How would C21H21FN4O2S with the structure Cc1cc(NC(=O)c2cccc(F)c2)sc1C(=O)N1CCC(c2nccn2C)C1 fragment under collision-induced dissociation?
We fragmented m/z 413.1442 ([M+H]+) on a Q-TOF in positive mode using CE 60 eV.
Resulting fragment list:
Intense, >30%: m/z 123.0247
Moderate, 5-30%: m/z 95.0296 123.0921 152.1188
Faint, <5%: m/z 135.0924 75.0228 83.0603 133.0770
CCS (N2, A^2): 204.7
